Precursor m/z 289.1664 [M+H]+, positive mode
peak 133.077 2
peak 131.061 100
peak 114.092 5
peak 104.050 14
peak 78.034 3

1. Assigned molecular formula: C15H20N4O2
2. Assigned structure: CCN1CCOC(C(=O)NCc2cnn3ccccc23)C1
3. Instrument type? Bruker timsTOF Pro 2
4. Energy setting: 40 eV
5. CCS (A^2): 173.3
